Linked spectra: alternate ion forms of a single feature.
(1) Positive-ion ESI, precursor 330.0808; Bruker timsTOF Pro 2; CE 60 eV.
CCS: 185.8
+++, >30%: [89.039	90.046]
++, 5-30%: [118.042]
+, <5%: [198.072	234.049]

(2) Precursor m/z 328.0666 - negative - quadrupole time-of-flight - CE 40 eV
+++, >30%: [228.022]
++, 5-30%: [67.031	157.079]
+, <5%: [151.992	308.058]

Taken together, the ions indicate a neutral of 329.0735 from 330.0808 as [M+H]+; 329.0739 from 328.0666 as [M-H]-.
Empirical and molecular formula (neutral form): C17H13ClFN3O. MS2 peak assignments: from the [M+H]+ precursor, 89.039 C7H5+. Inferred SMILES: O=C(Nc1ccc(Cl)cc1F)c1ccc(Cn2cccn2)cc1.
